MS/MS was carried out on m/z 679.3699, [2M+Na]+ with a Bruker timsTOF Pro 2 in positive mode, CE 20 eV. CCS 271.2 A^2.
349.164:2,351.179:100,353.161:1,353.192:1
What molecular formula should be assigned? C18H24N4O2
Elemental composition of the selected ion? C36H48N8NaO4+
